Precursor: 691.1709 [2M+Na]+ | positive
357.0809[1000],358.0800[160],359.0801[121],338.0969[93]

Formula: C17H19ClN2OS
Instrument: Bruker timsTOF Pro 2
Collision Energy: 60 eV
Ccs: 260.4
